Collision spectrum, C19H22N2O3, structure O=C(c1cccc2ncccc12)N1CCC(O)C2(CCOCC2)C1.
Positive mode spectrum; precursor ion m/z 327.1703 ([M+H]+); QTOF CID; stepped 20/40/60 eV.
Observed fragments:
```
77.040 [21] C6H5+,
103.055 [39] C8H7+,
128.050 [38] C9H6N+,
129.058 [94] C9H7N+,
130.066 [260] C9H8N+,
156.045 [48] C10H6NO+,
158.061 [999] C10H8NO+,
327.171 [790] C19H23N2O3+
```
